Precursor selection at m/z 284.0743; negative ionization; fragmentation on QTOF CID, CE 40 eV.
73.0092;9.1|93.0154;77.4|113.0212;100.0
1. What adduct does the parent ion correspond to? [M-H]-
2. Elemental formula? C13H13F2NO4
3. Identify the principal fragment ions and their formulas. 113.0212 C6H3F2-
4. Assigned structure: C1(OC)(C(=O)O)CCN(C(=O)c2cc(F)cc(F)c2)C1
